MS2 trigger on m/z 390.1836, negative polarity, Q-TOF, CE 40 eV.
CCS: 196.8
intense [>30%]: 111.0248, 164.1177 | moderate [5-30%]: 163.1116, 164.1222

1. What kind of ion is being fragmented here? [M+HCOO]-
2. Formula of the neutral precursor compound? C19H24FN3O2
3. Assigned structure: Cc1cc(C2CCCN(C(=O)CCCOc3cccc(F)c3)C2)n[nH]1
